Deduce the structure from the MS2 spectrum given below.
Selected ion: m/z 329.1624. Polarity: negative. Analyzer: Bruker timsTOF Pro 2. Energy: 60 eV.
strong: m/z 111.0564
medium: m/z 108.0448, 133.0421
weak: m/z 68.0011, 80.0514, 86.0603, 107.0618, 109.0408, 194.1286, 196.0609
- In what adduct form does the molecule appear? [M-H]-
- State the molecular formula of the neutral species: C17H22N4O3
- What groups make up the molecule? amide; pyridine; piperidine
- Suggested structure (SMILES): Cc1ccc(C(=O)N2CCCC(c3noc(C(C)C)n3)C2)c(=O)[nH]1
